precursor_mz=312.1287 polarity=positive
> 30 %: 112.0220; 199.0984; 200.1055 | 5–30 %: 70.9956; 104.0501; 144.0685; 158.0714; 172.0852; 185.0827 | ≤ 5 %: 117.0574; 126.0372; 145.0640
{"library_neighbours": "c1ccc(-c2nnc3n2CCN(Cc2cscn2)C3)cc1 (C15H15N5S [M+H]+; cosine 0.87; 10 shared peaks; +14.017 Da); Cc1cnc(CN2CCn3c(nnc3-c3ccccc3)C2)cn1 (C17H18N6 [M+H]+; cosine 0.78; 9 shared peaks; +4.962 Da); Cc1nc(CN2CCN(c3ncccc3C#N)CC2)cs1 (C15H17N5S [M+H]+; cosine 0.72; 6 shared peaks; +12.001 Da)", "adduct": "[M+H]+", "formula": "C16H17N5S", "fragments": "200.1055 C11H12N4+, 199.0984 C11H11N4+, 112.0220 C5H6NS+", "smiles": "Cc1nc(CN2CCn3c(nnc3-c3ccccc3)C2)cs1", "instrument": "Bruker timsTOF Pro 2", "collision_energy": "40 eV"}
